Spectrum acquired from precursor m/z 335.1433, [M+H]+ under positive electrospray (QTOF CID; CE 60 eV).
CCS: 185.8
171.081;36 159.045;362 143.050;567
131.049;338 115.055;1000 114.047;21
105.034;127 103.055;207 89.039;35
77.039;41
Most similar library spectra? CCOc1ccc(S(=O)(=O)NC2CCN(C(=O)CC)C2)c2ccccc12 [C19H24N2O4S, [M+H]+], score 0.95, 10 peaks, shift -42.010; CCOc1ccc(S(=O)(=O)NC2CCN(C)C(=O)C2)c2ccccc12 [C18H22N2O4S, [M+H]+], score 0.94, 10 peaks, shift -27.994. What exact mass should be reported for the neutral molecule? 334.1351. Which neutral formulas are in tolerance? C17H20ClFN4 (-0.1 ppm), C11H21F3N2O6 (+2.6 ppm), C17H22N2O3S (+2.7 ppm), C13H22N2O8 (-4.8 ppm), C12H26ClF2N2O2P (-8.5 ppm); 62 CHNOPSFCl formulas within 10 ppm. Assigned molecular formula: C17H22N2O3S. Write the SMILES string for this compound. c1cccc2c(OCC)ccc(S(=O)(=O)NCC(N)C3CC3)c12.
